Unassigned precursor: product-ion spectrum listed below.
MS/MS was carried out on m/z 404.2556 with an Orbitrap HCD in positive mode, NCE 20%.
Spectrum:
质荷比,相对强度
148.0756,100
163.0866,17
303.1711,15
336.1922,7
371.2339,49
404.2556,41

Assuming [M+H]+, what neutral mass results? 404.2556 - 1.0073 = 403.2483 Da.
5 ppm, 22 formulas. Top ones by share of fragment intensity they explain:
C15H33N9O2S +1.3 ppm, 100%
C22H33N3O4 +3.0 ppm, 100%
C20H35F2N3OS +3.6 ppm, 100%
Equal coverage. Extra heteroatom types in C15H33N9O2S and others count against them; C22H33N3O4 stands (+3.0 ppm, RDBE 8).
Breaking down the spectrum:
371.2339 C22H31N2O3+, loss of H3NO
336.1922 C17H26N3O4+, loss of C5H8
303.1711 C17H23N2O3+, loss of C5H11NO
163.0866 C9H11N2O+, loss of C13H23NO3
148.0756 C9H10NO+, loss of C13H24N2O3
Product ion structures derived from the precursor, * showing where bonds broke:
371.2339 *C(=O)CCc1ccc(CNC(C(=O)OC2CCCC2)C2CCCCC2)cn1
336.1922 *OC(=O)C(NCc1ccc(CCC(=O)NO)nc1)C1CCCCC1
303.1711 *OC(=O)C(NCc1ccc(CCC(*)=O)nc1)C1CCCCC1
148.0756 *Cc1ccc(CCC(*)=O)nc1
Conclusion: HDAC-IN-3, C22H33N3O4, O=C(CCc1ccc(CNC(C(=O)OC2CCCC2)C2CCCCC2)cn1)NO.
Note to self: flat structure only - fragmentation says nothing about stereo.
